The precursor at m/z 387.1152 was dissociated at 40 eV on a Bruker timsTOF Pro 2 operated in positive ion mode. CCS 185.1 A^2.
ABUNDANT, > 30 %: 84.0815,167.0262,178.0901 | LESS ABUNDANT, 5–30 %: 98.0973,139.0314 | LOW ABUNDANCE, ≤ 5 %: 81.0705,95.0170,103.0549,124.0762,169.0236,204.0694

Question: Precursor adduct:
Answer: [M+H]+
Question: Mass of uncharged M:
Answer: 386.1067
Question: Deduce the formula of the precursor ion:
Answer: C17H24ClN2O4S+
Question: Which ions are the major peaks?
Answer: 178.0901 C7H16NO2S+; 167.0262 C9H8ClO+; 139.0314 C8H8Cl+; 98.0973 C6H12N+; 84.0815 C5H10N+
Question: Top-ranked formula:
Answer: C17H23ClN2O4S
Question: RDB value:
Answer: 7
Question: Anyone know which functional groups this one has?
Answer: urea; benzene ring; piperidine; aryl chloride
Question: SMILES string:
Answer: CS(=O)(=O)CC1CCCCN1C(=O)NCc1cc(Cl)cc2c1OCC2
